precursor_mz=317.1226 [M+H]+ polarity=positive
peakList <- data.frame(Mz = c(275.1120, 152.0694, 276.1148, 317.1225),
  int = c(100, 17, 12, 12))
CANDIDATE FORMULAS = C13H15F3N4O2 (+1.9 ppm), C8H16ClF3N8 (+4.6 ppm), C9H22FN4O3PS (+6.0 ppm); 52 CHNOPSFCl formulas within 10 ppm
FORMULA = C13H15F3N4O2
FRAGMENTS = 275.1120 C11H14F3N4O+, 152.0694 C6H9F3N+
NEUTRAL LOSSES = C2H2O (ketene) to 275.1120
SMILES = CC(=O)N1CC(NC(=O)c2cncnc2)CCC1C(F)(F)F
INSTRUMENT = Bruker timsTOF Pro 2
COLLISION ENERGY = 20 eV
CCS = 166.4
